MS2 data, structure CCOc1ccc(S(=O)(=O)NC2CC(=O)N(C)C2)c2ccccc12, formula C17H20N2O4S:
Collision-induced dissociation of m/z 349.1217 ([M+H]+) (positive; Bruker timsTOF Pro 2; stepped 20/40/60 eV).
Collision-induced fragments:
S, above 30% of base peak: [115.054 [C9H7+]; 143.050 [C10H7O+]; 159.045; 171.081 [C12H11O+]; 187.076; 235.043 [C12H11O3S+]]
M, 5-30%: [103.055; 105.034; 117.070 [C9H9+]; 131.049]
W, below 5%: [118.065; 118.074; 144.081; 145.083; 173.080; 349.124 [C17H21N2O4S+]]
Collision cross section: 181.2
